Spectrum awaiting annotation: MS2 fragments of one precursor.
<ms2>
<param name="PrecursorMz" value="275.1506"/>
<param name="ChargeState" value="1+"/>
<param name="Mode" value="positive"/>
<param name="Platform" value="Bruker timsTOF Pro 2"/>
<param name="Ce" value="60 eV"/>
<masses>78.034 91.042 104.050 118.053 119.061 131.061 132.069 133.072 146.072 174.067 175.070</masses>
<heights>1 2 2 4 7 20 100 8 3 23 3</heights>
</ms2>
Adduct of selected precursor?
[M+H]+
Best-fit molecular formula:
C14H18N4O2
Structure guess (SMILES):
O=C(NCc1ccn2ccnc2c1)NC1CCCOC1
Any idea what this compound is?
3-({imidazo[1,2-a]pyridin-7-yl}methyl)-1-(oxan-3-yl)urea
